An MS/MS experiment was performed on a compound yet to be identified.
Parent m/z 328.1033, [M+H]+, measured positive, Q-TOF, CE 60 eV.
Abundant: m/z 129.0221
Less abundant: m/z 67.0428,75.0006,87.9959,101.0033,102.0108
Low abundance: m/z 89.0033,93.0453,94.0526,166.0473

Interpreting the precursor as [M+H]+ gives M = 328.1033 - 1.0073, i.e. 327.0960 Da.
Accurate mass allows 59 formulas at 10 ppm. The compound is C15H16ClF2N3O (+3.1 ppm, 8 rings plus double bonds).
Main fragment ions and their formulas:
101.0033 C7HO+, loss of C8H16ClF2N3
67.0428 C4H5N+, loss of C11H12ClF2N2O
Structure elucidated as Cn1cc(Cl)c(CN2CCOC(c3ccc(F)cc3F)C2)n1; its formula is C15H16ClF2N3O.
